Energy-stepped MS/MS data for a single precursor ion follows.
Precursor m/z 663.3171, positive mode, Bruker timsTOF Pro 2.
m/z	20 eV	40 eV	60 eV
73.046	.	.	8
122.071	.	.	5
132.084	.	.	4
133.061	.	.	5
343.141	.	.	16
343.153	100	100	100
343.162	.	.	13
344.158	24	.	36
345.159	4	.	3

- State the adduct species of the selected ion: [2M+Na]+
- Assigned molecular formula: C19H20N4O
- Output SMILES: n1ccncc1N(C)CC(=O)N(C)Cc1ccc2ccccc2c1
